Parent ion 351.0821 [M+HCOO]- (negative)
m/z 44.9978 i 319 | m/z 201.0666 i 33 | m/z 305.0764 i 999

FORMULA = C15H15FN2O2S
FRAGMENTS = 305.0764 C15H14FN2O2S-; 201.0666 C11H9N2O2-
NEUTRAL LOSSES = CH2O2 (formic acid from the adduct) to 305.0764
SMILES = O=C(NCCCNC(=O)c1ccccc1F)c1cccs1
INSTRUMENT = Orbitrap ID-X
COLLISION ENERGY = NCE 15%
